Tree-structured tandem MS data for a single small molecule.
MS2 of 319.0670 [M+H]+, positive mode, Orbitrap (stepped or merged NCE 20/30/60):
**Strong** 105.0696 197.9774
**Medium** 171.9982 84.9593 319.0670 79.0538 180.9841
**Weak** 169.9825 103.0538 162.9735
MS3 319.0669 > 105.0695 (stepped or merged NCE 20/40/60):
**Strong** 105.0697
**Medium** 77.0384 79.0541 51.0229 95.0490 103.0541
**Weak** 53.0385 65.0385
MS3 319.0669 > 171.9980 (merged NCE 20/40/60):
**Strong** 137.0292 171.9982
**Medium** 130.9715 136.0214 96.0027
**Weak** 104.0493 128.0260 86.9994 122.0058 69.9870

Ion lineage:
C16H16ClN2OS+ -(C8H7ClN2OS)-> C8H9+
C16H16ClN2OS+ -(C9H9NO)-> C7H7ClNS+
Question: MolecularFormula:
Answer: C16H15ClN2OS
Question: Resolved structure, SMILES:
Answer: Cc1ccc(CNC(=O)c2cc3sc(Cl)cc3n2C)cc1
Question: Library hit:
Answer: GNF-Pf-3298
